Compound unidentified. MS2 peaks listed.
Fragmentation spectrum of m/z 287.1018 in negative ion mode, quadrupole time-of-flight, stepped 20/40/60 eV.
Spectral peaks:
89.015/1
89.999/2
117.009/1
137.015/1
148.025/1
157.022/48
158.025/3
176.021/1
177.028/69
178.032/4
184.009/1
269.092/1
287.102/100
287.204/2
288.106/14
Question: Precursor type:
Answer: [M-H]-
Question: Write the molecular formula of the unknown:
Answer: C13H15F3N2O2
Question: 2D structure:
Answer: C1CCC(C(=O)Nc2cc(C(F)(F)F)c[nH]c2=O)CC1
